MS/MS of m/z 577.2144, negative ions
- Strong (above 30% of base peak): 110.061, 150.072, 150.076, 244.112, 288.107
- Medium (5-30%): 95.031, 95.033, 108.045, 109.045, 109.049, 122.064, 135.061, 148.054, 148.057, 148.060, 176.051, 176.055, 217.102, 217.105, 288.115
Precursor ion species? [2M-H]-
What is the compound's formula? C16H16FNO3
Annotate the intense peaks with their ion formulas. 150.072 C9H9FN-, 148.057 C9H7FN-, 110.061 C6H8NO-, 109.045 C7H6F-, 108.045 C6H6NO-
Ring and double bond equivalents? 9
Any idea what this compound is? 3-{[2-(3-fluorophenyl)cyclopropyl]carbamoyl}bicyclo[1.1.1]pentane-1-carboxylic acid
SMILES: O=C(O)C12CC(C(=O)NC3CC3c3cccc(F)c3)(C1)C2
Instrument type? Bruker timsTOF Pro 2
CE: 60 eV
Collision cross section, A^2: 262.1
